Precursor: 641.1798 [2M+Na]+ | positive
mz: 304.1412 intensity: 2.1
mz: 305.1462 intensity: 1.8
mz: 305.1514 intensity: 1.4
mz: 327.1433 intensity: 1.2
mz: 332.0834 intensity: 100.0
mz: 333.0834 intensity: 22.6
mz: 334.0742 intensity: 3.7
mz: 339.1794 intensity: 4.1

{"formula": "C14H16FN3O2S", "instrument": "Bruker timsTOF Pro 2", "collision_energy": "20 eV", "ccs": "250.4"}
